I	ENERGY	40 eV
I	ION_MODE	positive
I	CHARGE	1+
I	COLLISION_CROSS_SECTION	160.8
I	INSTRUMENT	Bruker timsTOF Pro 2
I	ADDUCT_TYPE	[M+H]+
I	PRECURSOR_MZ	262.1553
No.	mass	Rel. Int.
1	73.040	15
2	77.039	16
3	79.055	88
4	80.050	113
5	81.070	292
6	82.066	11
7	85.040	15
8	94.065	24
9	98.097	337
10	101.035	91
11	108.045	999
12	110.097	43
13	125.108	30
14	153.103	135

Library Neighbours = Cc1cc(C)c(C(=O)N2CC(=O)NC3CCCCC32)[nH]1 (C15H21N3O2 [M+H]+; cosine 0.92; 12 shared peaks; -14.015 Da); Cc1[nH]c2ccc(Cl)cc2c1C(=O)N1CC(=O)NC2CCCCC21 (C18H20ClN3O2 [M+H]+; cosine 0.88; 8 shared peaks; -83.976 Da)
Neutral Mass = 261.1477
Formula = C14H19N3O2
Fragments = 153.103 C8H13N2O+; 110.097 C7H12N+; 108.045 C6H6NO+; 101.035 C3H5N2O2+; 98.097 C6H12N+; 81.070 C6H9+; 80.050 C5H6N+; 79.055 C6H7+
Smiles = Cn1cccc1C(=O)N1CC(=O)NC2CCCCC21
